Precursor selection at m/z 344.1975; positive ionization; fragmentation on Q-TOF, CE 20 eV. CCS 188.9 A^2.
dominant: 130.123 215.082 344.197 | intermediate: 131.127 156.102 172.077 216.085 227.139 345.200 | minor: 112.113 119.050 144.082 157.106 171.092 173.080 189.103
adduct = [M+H]+
formula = C19H25N3O3
groups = alcohol; urea; benzene ring; piperidine
smiles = Cc1ccc(-c2nc(CNC(=O)N3CCC(C)(CO)CC3)co2)cc1
name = 4-(hydroxymethyl)-4-methyl-N-{[2-(4-methylphenyl)-1,3-oxazol-4-yl]methyl}piperidine-1-carboxamide
